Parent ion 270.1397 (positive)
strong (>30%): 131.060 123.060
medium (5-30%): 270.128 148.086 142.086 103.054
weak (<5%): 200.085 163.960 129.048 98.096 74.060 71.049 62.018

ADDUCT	[M+H]+
CANDIDATE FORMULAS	C6H14F3N9 (0.0 ppm), C16H16FN3 (-1.5 ppm), C12H25Cl2NO (+4.1 ppm); 7 CHNOPSFCl formulas within 5 ppm
FORMULA	C16H16FN3
FRAGMENTS	148.086 C8H10N3+; 131.060 C8H7N2+; 123.060 C8H8F+; 103.054 C8H7+
SMILES	CC(NCc1ccc2cn[nH]c2c1)c1ccccc1F
INSTRUMENT	Orbitrap ID-X
COLLISION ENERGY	30% (normalized)
